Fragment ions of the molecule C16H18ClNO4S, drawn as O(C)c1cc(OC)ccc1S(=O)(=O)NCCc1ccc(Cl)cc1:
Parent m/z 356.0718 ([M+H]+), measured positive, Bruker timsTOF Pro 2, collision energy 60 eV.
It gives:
major [over 30%] at m/z 77.039, 79.019, 92.026, 107.013, 110.037, 122.037, 125.060.
moderate [5 to 30%] at m/z 79.055, 94.042, 95.049, 103.055, 107.050, 139.031, 153.056.
minor [up to 5%] at m/z 82.042, 109.029.
CCS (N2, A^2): 173.9
